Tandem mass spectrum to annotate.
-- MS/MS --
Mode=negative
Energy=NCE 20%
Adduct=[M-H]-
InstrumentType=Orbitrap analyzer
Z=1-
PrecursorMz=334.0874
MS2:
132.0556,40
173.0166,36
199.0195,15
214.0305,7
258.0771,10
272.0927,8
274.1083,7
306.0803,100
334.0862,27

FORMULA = C16H13N7S
SMILES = Cc1cccnc1Nc1nc(-c2cccc(-n3cnnn3)c2)cs1
